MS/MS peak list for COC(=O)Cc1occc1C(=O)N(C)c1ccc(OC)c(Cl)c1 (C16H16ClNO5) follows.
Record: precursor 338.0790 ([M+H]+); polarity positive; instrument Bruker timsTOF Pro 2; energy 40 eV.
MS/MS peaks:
strong (>30%): 139.039 [C7H7O3+] 250.063 [C13H13ClNO2+] 109.029 [C6H5O2+]
medium (5-30%): 186.092 [C12H12NO+] 235.040 207.045 215.094 [C13H13NO2+] 242.081 [C14H12NO3+] 243.088 [C14H13NO3+] 214.086 [C13H12NO2+] 170.037 [C8H9ClNO+] 248.048 [C13H11ClNO2+] 200.070 [C12H10NO2+] 222.069 [C12H13ClNO+]
weak (<5%): 263.035 199.063 [C12H9NO2+] 278.058 [C14H13ClNO3+] 81.034 [C5H5O+] 172.076 228.065 [C13H10NO3+]
CCS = 174.9
